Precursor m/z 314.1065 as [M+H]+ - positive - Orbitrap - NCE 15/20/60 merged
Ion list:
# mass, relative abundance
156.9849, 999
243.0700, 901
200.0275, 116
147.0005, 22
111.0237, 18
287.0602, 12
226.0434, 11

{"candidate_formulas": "C14H17ClFN3O2 (-0.3 ppm), C11H20FNO6S (-1.0 ppm), C8H17F5N3O2P (+4.4 ppm), C7H14ClF2N9O (+4.6 ppm); 21 CHNOPSFCl formulas within 5 ppm", "formula": "C14H17ClFN3O2", "smiles": "CCNC(=O)N1CCN(C(=O)c2cc(Cl)ccc2F)CC1", "name": "4-(5-chloro-2-fluorobenzoyl)-N-ethylpiperazine-1-carboxamide"}
